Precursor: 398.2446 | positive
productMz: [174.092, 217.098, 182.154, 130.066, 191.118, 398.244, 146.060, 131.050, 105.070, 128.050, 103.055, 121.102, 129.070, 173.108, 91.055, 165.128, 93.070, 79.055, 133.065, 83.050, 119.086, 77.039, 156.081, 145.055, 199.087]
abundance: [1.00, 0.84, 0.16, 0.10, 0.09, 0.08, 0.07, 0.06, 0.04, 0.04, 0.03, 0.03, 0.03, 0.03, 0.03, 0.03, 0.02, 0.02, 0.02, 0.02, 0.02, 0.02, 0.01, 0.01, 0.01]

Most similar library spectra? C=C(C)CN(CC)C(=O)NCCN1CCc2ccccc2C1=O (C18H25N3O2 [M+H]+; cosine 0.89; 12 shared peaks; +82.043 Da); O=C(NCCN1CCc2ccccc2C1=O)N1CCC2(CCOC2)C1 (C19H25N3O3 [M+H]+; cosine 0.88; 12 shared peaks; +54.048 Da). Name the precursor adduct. [M+H]+. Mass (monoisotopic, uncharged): 397.2365. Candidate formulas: C23H31N3O3 (+2.0 ppm), C21H36NO4P (-2.2 ppm), C19H35F3NO2P (+4.0 ppm), C19H27N9O (+8.7 ppm), C15H32FN5O6 (+9.2 ppm); 49 CHNOPSFCl formulas within 10 ppm. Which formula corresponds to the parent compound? C23H31N3O3. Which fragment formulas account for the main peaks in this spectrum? 217.098 C12H13N2O2+; 182.154 C11H20NO+; 174.092 C11H12NO+. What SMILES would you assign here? O=C1c2ccccc2CCN1CCNC(=O)N1CC2(CCC2)C1C1CCOCC1. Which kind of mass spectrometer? Bruker timsTOF Pro 2. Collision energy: stepped 20/40/60 eV. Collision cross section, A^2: 201.7.
